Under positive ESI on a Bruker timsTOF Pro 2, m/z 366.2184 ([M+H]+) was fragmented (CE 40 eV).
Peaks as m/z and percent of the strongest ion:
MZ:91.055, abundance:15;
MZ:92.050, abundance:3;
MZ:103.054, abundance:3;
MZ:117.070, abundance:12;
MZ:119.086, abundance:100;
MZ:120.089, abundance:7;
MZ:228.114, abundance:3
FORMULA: C22H27N3O2
GROUPS: amide, tertiary amine, benzene ring, pyridine, morpholine, pyrrolidine
SMILES: CCc1ccccc1CN1CC2OCCN(C(=O)c3ncccc3C)C2C1
